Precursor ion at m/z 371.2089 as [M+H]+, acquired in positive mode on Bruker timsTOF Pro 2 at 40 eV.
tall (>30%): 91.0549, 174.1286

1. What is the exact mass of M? 370.2005
2. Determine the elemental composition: C20H26N4O3
3. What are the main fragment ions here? 174.1286 C12H16N+, 91.0549 C7H7+
4. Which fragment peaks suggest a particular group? 91.0549 = benzyl/tropylium
5. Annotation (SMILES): Cc1nc(C2CN(C(=O)C3CCCCN3Cc3ccccc3)CCO2)no1
6. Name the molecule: 4-(1-benzylpiperidine-2-carbonyl)-2-(5-methyl-1,2,4-oxadiazol-3-yl)morpholine
